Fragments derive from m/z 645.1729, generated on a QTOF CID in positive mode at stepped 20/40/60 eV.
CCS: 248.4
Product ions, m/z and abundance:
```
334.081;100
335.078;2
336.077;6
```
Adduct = [2M+Na]+
Formula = C11H16F3N3O2S
